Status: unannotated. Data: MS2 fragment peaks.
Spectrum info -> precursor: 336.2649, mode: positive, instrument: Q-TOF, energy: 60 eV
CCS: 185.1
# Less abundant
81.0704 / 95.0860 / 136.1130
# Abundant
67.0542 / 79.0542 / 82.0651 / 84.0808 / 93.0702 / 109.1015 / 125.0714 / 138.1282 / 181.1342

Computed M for [M+H]+: 336.2649 - 1.0073 = 335.2576
Note: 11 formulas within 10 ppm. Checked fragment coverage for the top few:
C12H33N9S -1.0 ppm, 55%
C19H33N3O2 +1.0 ppm, 100%
C15H29N9 +9.0 ppm, 84%
Selected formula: C19H33N3O2 (error +1.0 ppm, RDBE 5).
Formulas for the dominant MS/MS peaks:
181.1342 C10H17N2O+, loss of C9H17NO
138.1282 C9H16N+, loss of C10H18N2O2
125.0714 C6H9N2O+, loss of C13H25NO
109.1015 C8H13+, loss of C11H21N3O2
82.0651 C5H8N+, loss of C14H26N2O2
Verdict: 4a-hydroxy-N-[1-(2-methylprop-2-en-1-yl)piperidin-4-yl]-decahydroisoquinoline-2-carboxamide, formula C19H33N3O2, SMILES C=C(C)CN1CCC(NC(=O)N2CCC3(O)CCCCC3C2)CC1.
